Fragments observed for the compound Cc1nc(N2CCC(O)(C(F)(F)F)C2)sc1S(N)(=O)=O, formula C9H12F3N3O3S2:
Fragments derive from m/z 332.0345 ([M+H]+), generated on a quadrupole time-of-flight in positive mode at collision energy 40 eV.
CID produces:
'332.0353','999'
'198.0203','885'
'314.0249','306'
'294.0187','175'
'245.0293','128'
'252.0543','112'
'274.0122','107'
'180.0096','94'
'211.0279','90'
'181.0588','76'
'206.0064','67'
Collision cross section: 168.1
